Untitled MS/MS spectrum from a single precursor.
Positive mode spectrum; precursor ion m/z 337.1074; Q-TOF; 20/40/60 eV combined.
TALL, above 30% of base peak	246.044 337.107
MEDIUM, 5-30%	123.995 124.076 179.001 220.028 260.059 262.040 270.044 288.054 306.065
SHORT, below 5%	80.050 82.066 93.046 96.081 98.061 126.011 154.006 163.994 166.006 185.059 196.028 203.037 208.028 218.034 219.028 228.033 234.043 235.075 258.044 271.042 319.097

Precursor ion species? [M+H]+
Determine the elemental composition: C15H17ClN4O3
Write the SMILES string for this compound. CNC(=O)CC1CN(c2nc(O)c3ccc(Cl)cc3n2)CC1O
